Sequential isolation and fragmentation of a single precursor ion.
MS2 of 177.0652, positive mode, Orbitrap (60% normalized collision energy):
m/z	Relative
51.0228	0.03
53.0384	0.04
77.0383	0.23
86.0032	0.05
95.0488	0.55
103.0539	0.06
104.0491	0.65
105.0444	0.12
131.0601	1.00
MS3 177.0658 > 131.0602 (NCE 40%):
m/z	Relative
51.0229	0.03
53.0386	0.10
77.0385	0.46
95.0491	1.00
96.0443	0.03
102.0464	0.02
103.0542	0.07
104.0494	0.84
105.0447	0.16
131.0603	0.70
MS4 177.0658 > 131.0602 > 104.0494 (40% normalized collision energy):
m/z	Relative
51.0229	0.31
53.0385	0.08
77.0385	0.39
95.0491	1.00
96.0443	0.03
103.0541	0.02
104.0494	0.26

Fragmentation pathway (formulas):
C9H9N2O2+ -(CH2O2)-> C8H7N2+ -(CHN)-> C7H6N+
Q: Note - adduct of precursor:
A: [M+H]+
Q: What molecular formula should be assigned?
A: C9H8N2O2
Q: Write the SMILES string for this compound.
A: O=C(O)Cc1[nH]nc2ccccc12
Q: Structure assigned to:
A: 2-(1H-indazol-3-yl)acetic acid
